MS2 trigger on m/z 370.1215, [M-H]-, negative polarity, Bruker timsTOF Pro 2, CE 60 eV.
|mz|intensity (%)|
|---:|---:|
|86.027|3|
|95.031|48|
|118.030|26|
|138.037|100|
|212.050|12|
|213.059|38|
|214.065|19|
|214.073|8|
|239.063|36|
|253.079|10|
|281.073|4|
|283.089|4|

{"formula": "C19H18FN3O4", "groups": "amide; benzene ring; morpholine; aryl fluoride", "name": "4-[3-(4-fluorobenzamido)benzoyl]morpholine-2-carboxamide", "smiles": "c1cc(F)ccc1C(=O)Nc1cccc(C(=O)N2CCOC(C(N)=O)C2)c1"}
